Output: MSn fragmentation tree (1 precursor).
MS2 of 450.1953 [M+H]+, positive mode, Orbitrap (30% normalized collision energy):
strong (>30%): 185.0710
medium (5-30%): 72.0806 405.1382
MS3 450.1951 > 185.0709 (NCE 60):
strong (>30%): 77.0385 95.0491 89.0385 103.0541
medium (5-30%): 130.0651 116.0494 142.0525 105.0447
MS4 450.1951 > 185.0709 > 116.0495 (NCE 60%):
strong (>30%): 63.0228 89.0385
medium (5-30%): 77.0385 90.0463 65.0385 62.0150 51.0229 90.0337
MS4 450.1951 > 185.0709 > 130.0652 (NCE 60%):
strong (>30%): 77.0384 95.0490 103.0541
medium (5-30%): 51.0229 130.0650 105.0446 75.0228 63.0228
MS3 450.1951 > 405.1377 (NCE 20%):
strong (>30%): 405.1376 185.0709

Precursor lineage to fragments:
C24H28N5O2S+ -(C13H19N3OS)-> C11H9N2O+ -(C2HNO)-> C9H8N+
C24H28N5O2S+ -(C2H7N)-> C22H21N4O2S+
Formula: C24H27N5O2S
Smiles: COc1ccc(C)c2sc(N(CCN(C)C)C(=O)c3cnn(-c4ccccc4)c3C)nc12
